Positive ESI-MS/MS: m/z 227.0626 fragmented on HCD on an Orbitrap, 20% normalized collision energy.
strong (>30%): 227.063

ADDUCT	[M+H]+
FORMULA	C10H8F2N2O2
PRECURSOR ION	C10H9F2N2O2+
